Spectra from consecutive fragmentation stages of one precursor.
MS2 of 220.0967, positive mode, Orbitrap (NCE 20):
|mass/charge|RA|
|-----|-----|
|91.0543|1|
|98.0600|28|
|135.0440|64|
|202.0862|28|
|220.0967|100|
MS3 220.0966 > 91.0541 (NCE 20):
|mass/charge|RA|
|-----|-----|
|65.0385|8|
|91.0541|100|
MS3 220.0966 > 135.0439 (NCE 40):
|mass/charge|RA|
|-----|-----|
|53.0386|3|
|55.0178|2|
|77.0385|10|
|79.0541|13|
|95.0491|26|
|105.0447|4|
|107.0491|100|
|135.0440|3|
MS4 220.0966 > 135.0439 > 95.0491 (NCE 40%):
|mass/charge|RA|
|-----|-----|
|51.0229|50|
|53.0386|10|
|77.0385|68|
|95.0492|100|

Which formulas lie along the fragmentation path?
C12H14NO3+ -(C5H7NO3)-> C7H7+
C12H14NO3+ -(C4H7NO)-> C8H7O2+ -(C2O)-> C6H7O+
{"adduct": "[M+H]+", "formula": "C12H13NO3", "smiles": "O=C(O)c1ccc(CN2CCCC2=O)cc1"}
